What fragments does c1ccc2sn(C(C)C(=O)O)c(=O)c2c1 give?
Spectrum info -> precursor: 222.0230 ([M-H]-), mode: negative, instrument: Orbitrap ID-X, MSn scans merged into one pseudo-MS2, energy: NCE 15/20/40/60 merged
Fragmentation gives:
178.0326 100 = C9H8NOS-, 109.0115 64, 41.9983 17 = CNO-, 108.0038 5, 150.0015 3 = C7H4NOS-, 222.0223 3 = C10H8NO3S-, 152.0173 2 = C7H6NOS-, 134.0067 2 = C7H4NS-
